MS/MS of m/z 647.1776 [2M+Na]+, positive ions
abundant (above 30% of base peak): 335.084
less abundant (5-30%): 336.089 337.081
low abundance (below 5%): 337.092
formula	C14H17FN2O3S
instrument	Bruker timsTOF Pro 2
collision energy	20/40/60 eV combined
ccs	238.7
